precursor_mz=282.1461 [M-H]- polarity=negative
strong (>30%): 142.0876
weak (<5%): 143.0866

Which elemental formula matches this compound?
C13H21N3O4
Determine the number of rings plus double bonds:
5
Molecular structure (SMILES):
NC(=O)C1CC(NC(=O)N2CCCC(CC(=O)O)C2)C1
Instrument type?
Bruker timsTOF Pro 2
Energy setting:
40 eV
CCS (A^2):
162.3
